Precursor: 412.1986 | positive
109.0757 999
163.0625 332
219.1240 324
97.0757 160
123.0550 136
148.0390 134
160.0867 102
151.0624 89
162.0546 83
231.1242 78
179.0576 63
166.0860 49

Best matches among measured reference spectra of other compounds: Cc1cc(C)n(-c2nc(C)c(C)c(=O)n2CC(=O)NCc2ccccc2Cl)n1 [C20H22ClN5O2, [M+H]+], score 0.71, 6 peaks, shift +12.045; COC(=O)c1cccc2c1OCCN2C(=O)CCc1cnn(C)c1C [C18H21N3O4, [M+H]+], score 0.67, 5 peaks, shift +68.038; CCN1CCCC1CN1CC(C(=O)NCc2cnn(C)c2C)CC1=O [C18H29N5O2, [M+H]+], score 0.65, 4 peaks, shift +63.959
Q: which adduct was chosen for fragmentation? [M+H]+
What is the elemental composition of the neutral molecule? C21H25N5O4
Fragment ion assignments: 219.1240 C11H15N4O+; 109.0757 C6H9N2+; 97.0757 C5H9N2+
Structural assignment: COc1ccc(NC(=O)Cn2c(-n3nc(C)cc3C)nc(C)c(C)c2=O)c(OC)c1
Instrument: Orbitrap ID-X
Collision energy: NCE 60
